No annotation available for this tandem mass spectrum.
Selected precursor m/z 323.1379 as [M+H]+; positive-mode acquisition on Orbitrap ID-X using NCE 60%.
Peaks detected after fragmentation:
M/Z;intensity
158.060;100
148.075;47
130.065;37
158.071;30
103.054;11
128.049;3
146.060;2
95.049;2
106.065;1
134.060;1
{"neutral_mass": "322.1317", "precursor_ion": "C19H19N2O3+", "fragments": "158.060 C10H8NO+, 148.075 C9H10NO+, 130.065 C9H8N+", "formula": "C19H18N2O3", "rdbe": "12", "class": "Carboxylic acids and derivatives", "groups": "carboxylic acid, amide, benzene ring, indole", "smiles": "c1cccc(CC(NC(=O)c2ccc3c(ccn3C)c2)C(=O)O)c1", "name": "EiM08-36796"}
